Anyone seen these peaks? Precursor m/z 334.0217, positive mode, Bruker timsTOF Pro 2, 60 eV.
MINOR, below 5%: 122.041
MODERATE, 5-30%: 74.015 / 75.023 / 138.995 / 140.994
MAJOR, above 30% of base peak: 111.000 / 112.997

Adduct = [M+H]+
Formula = C15H9ClFN3OS
Precursor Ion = C15H10ClFN3OS+
Groups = amide; benzene ring; aryl fluoride; aryl chloride
Smiles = O=C(Nc1nc(-c2ccc(F)cc2)ns1)c1cccc(Cl)c1
